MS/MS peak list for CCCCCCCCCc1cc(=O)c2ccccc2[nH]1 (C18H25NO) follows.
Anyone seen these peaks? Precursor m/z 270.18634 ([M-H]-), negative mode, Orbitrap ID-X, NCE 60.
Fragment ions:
157.05356: 1.00 C10H7NO-; 270.18716: 0.63 C18H24NO-; 170.06145: 0.31 C11H8NO-; 158.06136: 0.23 C10H8NO-; 143.03784: 0.12 C9H5NO-; 184.07709: 0.07 C12H10NO-
